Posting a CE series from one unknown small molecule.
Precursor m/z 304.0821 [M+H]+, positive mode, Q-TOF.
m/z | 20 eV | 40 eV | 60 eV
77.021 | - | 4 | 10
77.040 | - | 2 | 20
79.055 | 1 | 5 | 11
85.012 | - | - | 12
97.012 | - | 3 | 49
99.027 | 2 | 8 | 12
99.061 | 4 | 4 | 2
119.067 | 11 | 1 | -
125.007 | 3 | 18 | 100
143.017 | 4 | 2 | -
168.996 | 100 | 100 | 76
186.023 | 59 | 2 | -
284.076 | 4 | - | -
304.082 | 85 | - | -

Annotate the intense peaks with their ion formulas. 186.023 C7H8NO3S+; 168.996 C7H5O3S+; 119.067 C6H9F2+
Which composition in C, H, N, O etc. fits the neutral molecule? C13H15F2NO3S
Structure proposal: C=CCC(C)(NC(=O)c1cc(C)c(C(=O)O)s1)C(F)F
